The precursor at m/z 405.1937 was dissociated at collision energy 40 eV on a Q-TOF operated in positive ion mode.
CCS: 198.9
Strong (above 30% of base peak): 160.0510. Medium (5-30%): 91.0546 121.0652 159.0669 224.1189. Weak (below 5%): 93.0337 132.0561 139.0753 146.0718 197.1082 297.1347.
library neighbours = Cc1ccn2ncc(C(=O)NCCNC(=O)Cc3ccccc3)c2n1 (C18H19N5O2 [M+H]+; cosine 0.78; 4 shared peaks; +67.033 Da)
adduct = [M+H]+
formula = C23H24N4O3
smiles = Cc1ccn2ncc(C(=O)NC3C4CCC(C4)C3C(=O)OCc3ccccc3)c2n1
name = benzyl 3-{5-methylpyrazolo[1,5-a]pyrimidine-3-amido}bicyclo[2.2.1]heptane-2-carboxylate
